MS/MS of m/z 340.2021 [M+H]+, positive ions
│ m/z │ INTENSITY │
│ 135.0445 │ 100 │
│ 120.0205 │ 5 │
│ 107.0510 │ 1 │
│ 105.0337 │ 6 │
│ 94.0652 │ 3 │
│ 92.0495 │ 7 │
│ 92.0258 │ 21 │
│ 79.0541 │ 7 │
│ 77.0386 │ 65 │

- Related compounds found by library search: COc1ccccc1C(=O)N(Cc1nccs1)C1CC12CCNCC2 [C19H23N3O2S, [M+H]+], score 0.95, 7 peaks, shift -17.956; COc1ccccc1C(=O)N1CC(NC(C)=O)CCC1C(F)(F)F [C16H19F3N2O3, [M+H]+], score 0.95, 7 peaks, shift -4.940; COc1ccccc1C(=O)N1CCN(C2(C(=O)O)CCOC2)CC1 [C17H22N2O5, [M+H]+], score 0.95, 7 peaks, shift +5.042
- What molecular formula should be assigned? C20H25N3O2
- Class-specific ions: 135.0445 = methylenedioxybenzyl or methoxybenzoyl, 105.0337 = benzoyl, 77.0386 = phenyl
- What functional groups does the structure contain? amide, methoxy, tertiary amine, benzene ring, pyridine, pyrrolidine
- Which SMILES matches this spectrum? COc1ccccc1C(=O)N1CCC(CN(C)Cc2cccnc2)C1
- Putative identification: {[1-(2-methoxybenzoyl)pyrrolidin-3-yl]methyl}(methyl)[(pyridin-3-yl)methyl]amine
- MS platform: Bruker timsTOF Pro 2
- CE: 60 eV
- Collision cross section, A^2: 173.3
